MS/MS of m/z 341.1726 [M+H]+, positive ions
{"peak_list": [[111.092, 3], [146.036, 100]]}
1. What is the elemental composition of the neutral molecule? C17H20N6O2
2. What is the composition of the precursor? C17H21N6O2+
3. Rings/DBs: 11
4. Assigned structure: Cc1nn(C)c(C)c1C1OCCC1NC(=O)c1cnn2ncccc12
5. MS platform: Bruker timsTOF Pro 2
6. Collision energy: 40 eV
7. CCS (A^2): 183.0
